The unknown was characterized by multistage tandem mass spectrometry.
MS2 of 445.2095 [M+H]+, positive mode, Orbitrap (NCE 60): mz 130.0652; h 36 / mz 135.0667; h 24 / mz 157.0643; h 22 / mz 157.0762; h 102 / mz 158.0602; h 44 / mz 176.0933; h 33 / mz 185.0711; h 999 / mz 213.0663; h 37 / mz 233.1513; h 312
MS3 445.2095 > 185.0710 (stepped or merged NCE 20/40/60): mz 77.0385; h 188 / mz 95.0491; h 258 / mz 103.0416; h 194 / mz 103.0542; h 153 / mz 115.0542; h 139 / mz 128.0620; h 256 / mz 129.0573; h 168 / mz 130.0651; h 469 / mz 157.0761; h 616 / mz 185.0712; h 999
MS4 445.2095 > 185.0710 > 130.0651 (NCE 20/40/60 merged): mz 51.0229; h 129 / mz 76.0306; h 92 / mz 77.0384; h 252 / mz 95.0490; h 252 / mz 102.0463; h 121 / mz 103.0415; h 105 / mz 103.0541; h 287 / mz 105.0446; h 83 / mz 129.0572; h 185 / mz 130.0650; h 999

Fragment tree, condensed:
C23H25N8O2+ -(C12H16N6O)-> C11H9N2O+ -(C2HNO)-> C9H8N+
Formula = C23H24N8O2
Smiles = Cc1nnc2ccc(N3CCCN(C(=O)Cn4nc(-c5ccccc5)ccc4=O)CC3)nn12
